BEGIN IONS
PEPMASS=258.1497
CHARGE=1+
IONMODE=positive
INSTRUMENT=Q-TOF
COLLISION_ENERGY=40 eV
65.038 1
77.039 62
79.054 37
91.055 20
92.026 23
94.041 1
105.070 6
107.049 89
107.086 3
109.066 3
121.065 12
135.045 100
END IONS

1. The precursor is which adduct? [M+H-H2O]+
2. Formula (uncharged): C16H21NO3
3. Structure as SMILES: COc1cccc(C(=O)NCC2CC23CCOCC3)c1
